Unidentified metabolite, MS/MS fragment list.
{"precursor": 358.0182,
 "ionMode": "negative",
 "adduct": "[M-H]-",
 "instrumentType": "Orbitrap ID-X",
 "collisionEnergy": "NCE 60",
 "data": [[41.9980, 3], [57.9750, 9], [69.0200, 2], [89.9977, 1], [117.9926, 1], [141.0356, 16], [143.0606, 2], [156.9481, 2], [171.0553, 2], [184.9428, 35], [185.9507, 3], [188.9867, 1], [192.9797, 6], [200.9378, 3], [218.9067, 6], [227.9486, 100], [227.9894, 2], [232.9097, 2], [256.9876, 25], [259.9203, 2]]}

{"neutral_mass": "359.0262", "formula": "C14H15Cl2N3O2S", "smiles": "CCOc1c(Cl)cc(C(=O)Nc2nnc(C(C)C)s2)cc1Cl"}
